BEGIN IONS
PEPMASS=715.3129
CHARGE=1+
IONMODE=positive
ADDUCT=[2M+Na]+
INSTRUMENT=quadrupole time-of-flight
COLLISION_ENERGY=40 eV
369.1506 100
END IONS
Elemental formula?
C15H21F3N4O2
Molecular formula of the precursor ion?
C30H42F6N8NaO4+
